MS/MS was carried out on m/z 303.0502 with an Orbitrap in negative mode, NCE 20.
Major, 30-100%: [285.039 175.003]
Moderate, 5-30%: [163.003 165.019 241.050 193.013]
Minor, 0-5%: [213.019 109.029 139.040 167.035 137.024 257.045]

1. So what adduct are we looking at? [M-H]-
2. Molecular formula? C15H12O7
3. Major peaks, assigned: 285.039 C15H9O6-; 241.050 C14H9O4-; 193.013 C9H5O5-; 175.003 C9H3O4-; 165.019 C8H5O4-; 163.003 C8H3O4-
4. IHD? 10
